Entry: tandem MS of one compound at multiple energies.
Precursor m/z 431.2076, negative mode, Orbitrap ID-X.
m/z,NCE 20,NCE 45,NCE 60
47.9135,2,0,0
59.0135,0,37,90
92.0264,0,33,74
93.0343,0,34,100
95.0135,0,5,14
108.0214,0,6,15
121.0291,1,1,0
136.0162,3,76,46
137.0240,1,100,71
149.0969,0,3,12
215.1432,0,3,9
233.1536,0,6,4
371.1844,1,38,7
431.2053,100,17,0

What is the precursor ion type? [M-H]-
Which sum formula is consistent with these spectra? C24H32O7
Predicted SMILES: CC(=O)OC1CC(O)(C(C)C)C2C(OC(=O)c3ccc(O)cc3)CC3(C)OC3CC12C
